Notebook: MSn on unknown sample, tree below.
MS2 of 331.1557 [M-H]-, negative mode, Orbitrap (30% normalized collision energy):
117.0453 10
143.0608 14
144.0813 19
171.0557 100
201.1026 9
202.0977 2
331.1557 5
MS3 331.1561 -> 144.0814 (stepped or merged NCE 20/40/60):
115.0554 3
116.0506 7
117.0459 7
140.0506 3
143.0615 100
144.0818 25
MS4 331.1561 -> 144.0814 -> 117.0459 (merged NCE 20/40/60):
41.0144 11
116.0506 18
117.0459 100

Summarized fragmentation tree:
C20H19N4O- -(C10H9N3O)-> C10H10N-
FORMULA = C20H20N4O
SMILES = CC(c1cccc(C#N)c1)N(C)C(=O)CCc1[nH]nc2ccccc12
